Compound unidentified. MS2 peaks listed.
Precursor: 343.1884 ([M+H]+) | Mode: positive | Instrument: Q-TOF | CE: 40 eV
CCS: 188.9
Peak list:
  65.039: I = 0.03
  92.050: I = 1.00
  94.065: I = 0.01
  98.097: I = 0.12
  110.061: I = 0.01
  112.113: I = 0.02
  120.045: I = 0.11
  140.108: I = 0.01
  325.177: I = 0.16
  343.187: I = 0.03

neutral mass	342.1804
formula	C17H22N6O2
rdbe	10
name	N-{1-[2-(azepan-1-yl)-2-oxoethyl]-1H-1,2,4-triazol-3-yl}-6-methylpyridine-2-carboxamide
smiles	Cc1cccc(C(=O)Nc2ncn(CC(=O)N3CCCCCC3)n2)n1
